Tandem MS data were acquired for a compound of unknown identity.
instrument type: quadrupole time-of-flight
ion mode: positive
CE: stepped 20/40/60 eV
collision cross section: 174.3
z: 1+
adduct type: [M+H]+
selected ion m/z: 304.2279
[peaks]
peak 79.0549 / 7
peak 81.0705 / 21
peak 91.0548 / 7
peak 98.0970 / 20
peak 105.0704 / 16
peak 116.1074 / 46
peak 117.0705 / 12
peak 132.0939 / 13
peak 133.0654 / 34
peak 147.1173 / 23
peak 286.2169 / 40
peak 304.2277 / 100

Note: [M+H]+ assumed; M = 304.2279 - 1.0073 = 303.2206 Da.
Against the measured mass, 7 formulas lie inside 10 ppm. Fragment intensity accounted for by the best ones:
C16H30FNO3 -1.1 ppm, 36%
C19H29NO2 +2.6 ppm, 100%
C12H26FN7O +7.7 ppm, 61%
C16H33NO2S -8.5 ppm, 36%
Of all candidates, C19H29NO2 explains the product ions best (+2.6 ppm, RDBE 6).
Annotated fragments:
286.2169 C19H28NO+, loss of water (H2O)
147.1173 C11H15+, loss of C8H15NO2
133.0654 C9H9O+, loss of C10H21NO
116.1074 C6H14NO+, loss of C13H16O
81.0705 C6H9+, loss of C13H21NO2
Record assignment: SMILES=CC(C)(C)c1ccc(CCC(=O)NC2CCCC2CO)cc1; formula=C19H29NO2
